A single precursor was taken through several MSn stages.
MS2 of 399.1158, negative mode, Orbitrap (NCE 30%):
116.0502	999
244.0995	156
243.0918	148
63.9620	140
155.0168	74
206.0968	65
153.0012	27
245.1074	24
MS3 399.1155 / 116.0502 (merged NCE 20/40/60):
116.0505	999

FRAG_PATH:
C24H19N2O2S-, minus C16H13NO2S gives C8H6N-
ADDUCT	[M-H]-
FORMULA	C24H20N2O2S
NAME	IBR2
SMILES	O=S(=O)(Cc1ccccc1)N1C=Cc2ccccc2C1c1c[nH]c2ccccc12
